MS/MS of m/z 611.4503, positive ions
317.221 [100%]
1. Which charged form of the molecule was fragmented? [2M+Na]+
2. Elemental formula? C17H30N2O2
3. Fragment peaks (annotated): 317.221 C17H30N2NaO2+
4. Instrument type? Bruker timsTOF Pro 2
5. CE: 40 eV
6. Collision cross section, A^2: 260.3
